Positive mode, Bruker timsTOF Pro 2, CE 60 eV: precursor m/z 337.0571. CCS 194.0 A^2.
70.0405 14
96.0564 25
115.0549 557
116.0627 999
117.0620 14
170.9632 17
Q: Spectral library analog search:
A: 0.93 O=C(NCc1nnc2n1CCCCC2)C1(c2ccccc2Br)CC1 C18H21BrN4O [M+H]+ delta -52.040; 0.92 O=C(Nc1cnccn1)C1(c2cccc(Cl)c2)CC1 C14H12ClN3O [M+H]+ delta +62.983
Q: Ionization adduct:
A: [M+H]+
Q: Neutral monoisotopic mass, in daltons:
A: 336.0504
Q: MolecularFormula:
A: C11H11F3N4O3S
Q: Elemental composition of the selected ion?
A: C11H12F3N4O3S+
Q: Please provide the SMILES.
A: Cc1nn[nH]c1NS(=O)(=O)c1ccc(OCC(F)(F)F)cc1
